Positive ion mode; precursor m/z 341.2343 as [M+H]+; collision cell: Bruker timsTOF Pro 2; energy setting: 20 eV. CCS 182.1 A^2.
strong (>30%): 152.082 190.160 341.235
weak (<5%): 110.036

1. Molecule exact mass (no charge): 340.2263
2. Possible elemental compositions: C12H30ClFN8 (+1.2 ppm), C20H28N4O (+2.1 ppm), C12H32N6O3S (+4.0 ppm), C14H33ClN4O3 (+8.5 ppm); 20 CHNOPSFCl formulas within 10 ppm
3. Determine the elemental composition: C20H28N4O
4. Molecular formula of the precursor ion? C20H29N4O+
5. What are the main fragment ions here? 190.160 C13H20N+, 152.082 C7H10N3O+
6. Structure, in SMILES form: c1cc(NC(=O)N2CCCC(C)(c3ccccc3)CC2)n(CCC)n1
